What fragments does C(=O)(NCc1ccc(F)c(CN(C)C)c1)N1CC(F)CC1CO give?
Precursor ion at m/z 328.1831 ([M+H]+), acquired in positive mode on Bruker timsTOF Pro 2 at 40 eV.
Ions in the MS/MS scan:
102.072 17 C5H9FN+
105.070 5 C8H9+
118.067 8 C5H9FNO+
120.082 7 C5H11FNO+
123.061 55 C8H8F+
138.072 12
146.062 4 C6H9FNO2+
164.051 100 C9H7FNO+
209.109 21
220.114 6
